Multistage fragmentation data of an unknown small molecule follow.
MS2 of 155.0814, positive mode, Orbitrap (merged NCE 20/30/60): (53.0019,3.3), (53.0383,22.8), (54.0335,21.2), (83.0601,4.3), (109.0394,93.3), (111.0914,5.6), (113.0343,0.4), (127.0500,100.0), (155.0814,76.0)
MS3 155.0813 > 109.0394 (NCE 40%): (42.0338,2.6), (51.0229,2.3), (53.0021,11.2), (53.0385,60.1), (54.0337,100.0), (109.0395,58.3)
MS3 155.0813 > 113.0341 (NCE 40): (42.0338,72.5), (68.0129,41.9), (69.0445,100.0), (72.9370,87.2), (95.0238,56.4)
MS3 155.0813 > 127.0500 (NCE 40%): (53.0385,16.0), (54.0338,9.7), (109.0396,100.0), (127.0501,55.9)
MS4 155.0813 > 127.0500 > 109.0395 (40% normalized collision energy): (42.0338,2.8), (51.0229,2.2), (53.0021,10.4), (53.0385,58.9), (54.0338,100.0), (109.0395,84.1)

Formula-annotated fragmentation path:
C7H11N2O2+ -(C2H6O)-> C5H5N2O+
C7H11N2O2+ -(C3H6)-> C4H5N2O2+
C7H11N2O2+ -(C2H4)-> C5H7N2O2+ -(H2O)-> C5H5N2O+
How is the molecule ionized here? [M+H]+. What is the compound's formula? C7H10N2O2. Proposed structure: Cc1cc(C(=O)O)n(CC)n1.
